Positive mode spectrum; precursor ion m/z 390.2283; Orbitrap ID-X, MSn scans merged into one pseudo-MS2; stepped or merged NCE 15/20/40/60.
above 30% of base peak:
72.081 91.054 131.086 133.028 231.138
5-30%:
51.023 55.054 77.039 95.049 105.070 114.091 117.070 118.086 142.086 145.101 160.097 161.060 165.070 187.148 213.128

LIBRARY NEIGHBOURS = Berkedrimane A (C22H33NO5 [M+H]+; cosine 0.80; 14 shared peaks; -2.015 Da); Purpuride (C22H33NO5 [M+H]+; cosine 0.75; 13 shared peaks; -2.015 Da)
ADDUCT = [M+H-H2O]+
CANDIDATE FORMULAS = C23H29N5O2 (-1.3 ppm), C22H33NO6 (+2.0 ppm), C20H38FNO2S2 (-3.0 ppm), C16H34N5O5P (+4.5 ppm); 25 CHNOPSFCl formulas within 5 ppm
FORMULA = C22H33NO6
DIAGNOSTIC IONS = 72.081 = valine immonium
CLASS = Organoheterocyclic compounds / Naphthofurans
NP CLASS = Terpenoids; Sesquiterpenoids; Drimane sesquiterpenoids
SMILES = CC(=O)NC(C(=O)OC1CCC(C)(C)C2CC=C3C(=O)OCC3(O)C12C)C(C)C
NAME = Berkedrimane B
REPORTED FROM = Penicillium solitum
